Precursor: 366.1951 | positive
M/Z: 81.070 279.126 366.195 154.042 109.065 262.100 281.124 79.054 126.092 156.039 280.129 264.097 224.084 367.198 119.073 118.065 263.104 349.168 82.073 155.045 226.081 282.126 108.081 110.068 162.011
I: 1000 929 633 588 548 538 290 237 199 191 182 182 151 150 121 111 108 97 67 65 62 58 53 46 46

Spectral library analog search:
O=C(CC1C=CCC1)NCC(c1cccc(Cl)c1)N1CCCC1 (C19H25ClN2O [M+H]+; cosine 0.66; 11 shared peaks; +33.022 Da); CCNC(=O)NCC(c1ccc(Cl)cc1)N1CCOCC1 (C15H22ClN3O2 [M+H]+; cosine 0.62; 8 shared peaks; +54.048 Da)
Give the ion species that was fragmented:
[M+H]+
Give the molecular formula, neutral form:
C19H28ClN3O2
Exam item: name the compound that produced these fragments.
3-amino-N-[2-(2-chlorophenyl)-2-(morpholin-4-yl)ethyl]cyclohexane-1-carboxamide
Give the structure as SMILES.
C1CN(C(CNC(=O)C2CCCC(N)C2)c2ccccc2Cl)CCO1
MS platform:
Bruker timsTOF Pro 2
CE:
20/40/60 eV combined
CCS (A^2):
189.9
